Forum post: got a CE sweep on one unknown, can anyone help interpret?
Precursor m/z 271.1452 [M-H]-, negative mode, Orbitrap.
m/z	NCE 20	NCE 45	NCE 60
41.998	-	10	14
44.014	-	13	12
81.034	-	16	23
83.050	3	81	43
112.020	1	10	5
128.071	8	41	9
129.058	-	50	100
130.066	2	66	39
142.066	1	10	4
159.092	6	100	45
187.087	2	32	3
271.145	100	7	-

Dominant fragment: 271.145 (C16H19N2O2-) at low energy, 129.058 (C9H7N-) at high energy.
Peak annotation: 187.087 C11H11N2O-; 159.092 C10H11N2-; 142.066 C10H8N-; 130.066 C9H8N-; 129.058 C9H7N-; 128.071 C6H10NO2-; 83.050 C5H7O-; 81.034 C5H5O-
Which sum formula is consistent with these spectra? C16H20N2O2
Translate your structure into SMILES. O=C(NCCc1ccc2[nH]ccc2c1)C1(O)CCCC1
